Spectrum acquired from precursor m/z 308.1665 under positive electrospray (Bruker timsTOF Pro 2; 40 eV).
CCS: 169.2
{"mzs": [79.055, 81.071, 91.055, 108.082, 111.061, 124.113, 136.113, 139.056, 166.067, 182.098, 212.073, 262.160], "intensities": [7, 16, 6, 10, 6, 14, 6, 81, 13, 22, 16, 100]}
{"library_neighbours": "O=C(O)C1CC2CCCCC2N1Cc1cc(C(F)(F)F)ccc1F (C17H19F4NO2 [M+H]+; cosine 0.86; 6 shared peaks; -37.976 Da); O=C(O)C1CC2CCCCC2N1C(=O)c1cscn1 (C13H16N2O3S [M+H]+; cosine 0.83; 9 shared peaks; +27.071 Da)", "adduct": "[M+H]+", "candidate_formulas": "C17H22FNO3 (+2.8 ppm), C14H27Cl2N3 (+3.3 ppm), C12H22F5NO2 (+7.0 ppm), C10H19F2N7O2 (+7.8 ppm); 21 CHNOPSFCl formulas within 10 ppm", "formula": "C17H22FNO3", "rdbe": "7", "smiles": "O=C(O)C1CC2CCCCC2N1CCOc1ccccc1F"}
